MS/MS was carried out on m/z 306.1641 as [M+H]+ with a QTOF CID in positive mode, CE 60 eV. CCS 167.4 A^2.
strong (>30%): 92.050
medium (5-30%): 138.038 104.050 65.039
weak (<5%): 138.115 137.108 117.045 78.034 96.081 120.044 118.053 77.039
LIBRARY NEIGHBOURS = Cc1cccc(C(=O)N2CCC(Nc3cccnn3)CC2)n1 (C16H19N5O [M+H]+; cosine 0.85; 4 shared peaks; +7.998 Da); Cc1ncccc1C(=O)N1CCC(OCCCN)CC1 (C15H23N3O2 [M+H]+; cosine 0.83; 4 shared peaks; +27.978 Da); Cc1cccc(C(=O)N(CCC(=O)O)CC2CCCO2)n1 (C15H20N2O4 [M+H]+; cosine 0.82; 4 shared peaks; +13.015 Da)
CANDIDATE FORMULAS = C16H23N3OS (+2.1 ppm), C15H25ClFNO2 (+3.4 ppm), C8H19F4N7O (-6.2 ppm), C9H20FN9S (+7.2 ppm), C16H20FN3O2 (+9.4 ppm); 23 CHNOPSFCl formulas within 10 ppm
FORMULA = C16H23N3OS
FRAGMENTS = 138.038 C7H8NS+, 104.050 C7H6N+, 92.050 C6H6N+
NAME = 3-[(methylsulfanyl)methyl]-2-{octahydro-1H-pyrido[1,2-a]pyrazine-2-carbonyl}pyridine
SMILES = CSCc1cccnc1C(=O)N1CCN2CCCCC2C1
